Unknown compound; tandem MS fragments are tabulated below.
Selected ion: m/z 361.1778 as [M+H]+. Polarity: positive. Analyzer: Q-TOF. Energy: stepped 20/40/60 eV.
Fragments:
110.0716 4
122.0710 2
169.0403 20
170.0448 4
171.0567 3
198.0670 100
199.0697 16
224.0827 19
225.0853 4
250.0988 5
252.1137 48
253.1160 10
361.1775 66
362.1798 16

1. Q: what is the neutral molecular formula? C20H20N6O
2. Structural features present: aniline nitrogen, benzene ring, piperidine, furan, pyrimidine
3. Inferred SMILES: C1CC(N(C)c2cccnn2)CCN1c1ncnc2c1oc1ccccc12
